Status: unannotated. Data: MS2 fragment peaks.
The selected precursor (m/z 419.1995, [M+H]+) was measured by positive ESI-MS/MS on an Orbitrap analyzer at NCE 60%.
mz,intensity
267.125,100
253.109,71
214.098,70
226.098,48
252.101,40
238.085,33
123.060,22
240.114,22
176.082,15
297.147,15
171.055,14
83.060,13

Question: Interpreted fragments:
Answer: 226.098 C13H12N3O+; 176.082 C9H10N3O+; 123.060 C8H8F+
Question: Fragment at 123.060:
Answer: C8H8F+
Question: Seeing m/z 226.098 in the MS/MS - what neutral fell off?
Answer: C10H12FN3
Question: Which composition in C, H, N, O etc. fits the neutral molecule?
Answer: C23H23FN6O
Question: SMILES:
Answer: COc1nc(-c2cc(C)c(NC(C)c3ccc(F)cc3)nn2)ccc1-n1cnc(C)c1
